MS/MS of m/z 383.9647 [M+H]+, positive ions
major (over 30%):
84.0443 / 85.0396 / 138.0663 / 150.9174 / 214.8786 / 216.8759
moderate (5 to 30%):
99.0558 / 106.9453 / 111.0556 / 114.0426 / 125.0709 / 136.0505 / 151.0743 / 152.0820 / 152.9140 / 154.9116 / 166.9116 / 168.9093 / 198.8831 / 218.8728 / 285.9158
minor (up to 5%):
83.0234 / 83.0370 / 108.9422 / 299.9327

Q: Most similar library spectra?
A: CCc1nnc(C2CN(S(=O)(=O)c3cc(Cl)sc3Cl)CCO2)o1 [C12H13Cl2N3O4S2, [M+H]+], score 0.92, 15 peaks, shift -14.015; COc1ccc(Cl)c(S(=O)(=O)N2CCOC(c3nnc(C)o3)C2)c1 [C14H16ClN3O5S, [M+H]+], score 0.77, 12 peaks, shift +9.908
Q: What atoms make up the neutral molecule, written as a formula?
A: C11H11Cl2N3O4S2
Q: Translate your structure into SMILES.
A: Cc1nnc(C2CN(S(=O)(=O)c3cc(Cl)sc3Cl)CCO2)o1
Q: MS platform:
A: Bruker timsTOF Pro 2
Q: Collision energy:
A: 40 eV
Q: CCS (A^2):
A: 175.0
